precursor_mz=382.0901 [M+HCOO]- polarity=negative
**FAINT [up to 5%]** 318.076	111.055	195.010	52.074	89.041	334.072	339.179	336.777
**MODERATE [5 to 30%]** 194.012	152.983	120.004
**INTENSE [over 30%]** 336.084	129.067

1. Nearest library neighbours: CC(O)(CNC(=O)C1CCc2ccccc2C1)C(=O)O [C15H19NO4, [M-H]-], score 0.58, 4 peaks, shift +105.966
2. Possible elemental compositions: C15H19N3O2S2 (+0.1 ppm), C11H16FN3O8 (-0.7 ppm), C20H16FNOS (-5.2 ppm), C17H17F2NO2S (-8.6 ppm); 85 CHNOPSFCl formulas within 10 ppm
3. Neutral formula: C15H19N3O2S2
4. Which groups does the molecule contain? amide; alcohol; secondary amine; pyrrolidine; thiophene; thiazole
5. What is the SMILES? Cc1nc(-c2ccc(CCNC(=O)C3CC(O)CN3)s2)cs1
6. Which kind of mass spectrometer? Bruker timsTOF Pro 2
7. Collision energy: 20/40/60 eV combined
8. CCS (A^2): 196.1
